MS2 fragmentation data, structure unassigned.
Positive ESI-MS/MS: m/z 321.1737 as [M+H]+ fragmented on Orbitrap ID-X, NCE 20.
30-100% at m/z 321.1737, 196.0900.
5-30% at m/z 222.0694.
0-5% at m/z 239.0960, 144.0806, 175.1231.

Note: [M+H]+ assumed; M = 321.1737 - 1.0073 = 320.1664 Da.
Formula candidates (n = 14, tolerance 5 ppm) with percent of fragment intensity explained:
C14H26FN2O3P -0.3 ppm, 96%
C15H26ClFN2O2 -0.8 ppm, 96%
C13H22F2N4O3 +1.3 ppm, 96%
C16H24N4OS -2.1 ppm, 100%
C9H21FN10S +2.8 ppm, 81%
We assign C16H24N4OS, which fits the MS/MS peaks best (-2.1 ppm; RDBE = 7).
Product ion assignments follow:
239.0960 C10H15N4OS+, loss of C6H10
222.0694 C10H12N3OS+, loss of C6H13N
196.0900 C9H14N3S+, loss of C7H11NO
Bond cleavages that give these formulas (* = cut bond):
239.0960 *NC(=O)N1CC2CN(c3nccs3)CC2C1
222.0694 *C(=O)N1CC2CN(c3nccs3)CC2C1
196.0900 *N1CC2CN(c3nccs3)CC2C1
Assigned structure c1csc(N2CC3CN(C(=O)NC4CCCCC4)CC3C2)n1; molecular formula C16H24N4OS.
